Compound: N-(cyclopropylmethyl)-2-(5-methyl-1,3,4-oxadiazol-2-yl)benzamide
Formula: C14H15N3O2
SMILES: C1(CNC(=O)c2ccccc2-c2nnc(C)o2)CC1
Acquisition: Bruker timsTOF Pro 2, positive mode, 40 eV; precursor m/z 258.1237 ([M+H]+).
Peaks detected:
tall, above 30% of base peak | 90.0350 [C6H4N+], 105.0343 [C7H5O+], 130.0301 [C8H4NO+], 146.0247, 187.0514 [C10H7N2O2+]
medium, 5-30% | 77.0400 [C6H5+], 102.0348 [C7H4N+], 133.0288, 160.0403
short, below 5% | 116.0501 [C8H6N+], 118.0296 [C7H4NO+], 131.0622 [C8H7N2+], 144.0451 [C9H6NO+], 144.0567 [C8H6N3+], 145.0408 [C8H5N2O+], 186.0668 [C10H8N3O+]
